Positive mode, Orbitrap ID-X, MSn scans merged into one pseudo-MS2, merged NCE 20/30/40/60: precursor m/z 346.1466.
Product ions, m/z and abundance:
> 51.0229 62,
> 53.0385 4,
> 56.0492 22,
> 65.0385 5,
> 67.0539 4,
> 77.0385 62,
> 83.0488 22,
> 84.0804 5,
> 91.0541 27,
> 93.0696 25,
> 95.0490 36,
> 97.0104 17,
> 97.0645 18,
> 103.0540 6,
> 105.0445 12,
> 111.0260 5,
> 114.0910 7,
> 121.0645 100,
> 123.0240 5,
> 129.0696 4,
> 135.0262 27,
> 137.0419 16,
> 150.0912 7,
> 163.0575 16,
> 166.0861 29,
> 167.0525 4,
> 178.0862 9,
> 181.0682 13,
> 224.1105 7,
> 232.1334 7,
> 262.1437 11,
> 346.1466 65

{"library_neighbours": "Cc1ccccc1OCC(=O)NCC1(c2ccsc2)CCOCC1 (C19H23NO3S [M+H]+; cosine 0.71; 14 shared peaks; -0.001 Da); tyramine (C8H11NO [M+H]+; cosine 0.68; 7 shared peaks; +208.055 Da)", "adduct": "[M+H]+", "formula": "C19H23NO3S", "smiles": "CC(Oc1ccccc1)C(=O)NCC1(c2cccs2)CCOCC1"}
